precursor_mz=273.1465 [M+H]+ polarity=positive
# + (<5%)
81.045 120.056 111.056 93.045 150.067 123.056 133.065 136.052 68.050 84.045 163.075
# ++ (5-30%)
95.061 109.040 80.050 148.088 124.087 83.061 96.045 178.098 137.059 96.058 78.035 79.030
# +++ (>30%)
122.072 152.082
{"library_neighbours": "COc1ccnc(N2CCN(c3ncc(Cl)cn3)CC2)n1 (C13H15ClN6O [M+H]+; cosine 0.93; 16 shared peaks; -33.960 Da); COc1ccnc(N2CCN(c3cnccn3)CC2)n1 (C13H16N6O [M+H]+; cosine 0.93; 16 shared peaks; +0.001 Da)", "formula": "C13H16N6O", "fragments": "152.082 C7H10N3O+; 148.088 C8H10N3+; 124.087 C6H10N3+; 122.072 C6H8N3+; 109.040 C5H5N2O+", "groups": "methoxy; piperazine; pyrimidine", "smiles": "COc1ccnc(N2CCN(c3ncccn3)CC2)n1", "name": "4-methoxy-2-[4-(pyrimidin-2-yl)piperazin-1-yl]pyrimidine", "instrument": "Bruker timsTOF Pro 2", "collision_energy": "40 eV", "ccs": "163.7"}
